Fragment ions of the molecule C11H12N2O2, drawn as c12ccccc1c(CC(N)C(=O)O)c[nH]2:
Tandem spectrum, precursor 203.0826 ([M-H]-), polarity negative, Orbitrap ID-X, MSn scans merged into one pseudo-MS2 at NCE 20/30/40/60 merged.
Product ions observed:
72.009[58] (C2H2NO2-);74.024[196] (C2H4NO2-);116.050[999] (C8H6N-);142.066[353] (C10H8N-);159.092[94] (C10H11N2-);203.082[302] (C11H11N2O2-)
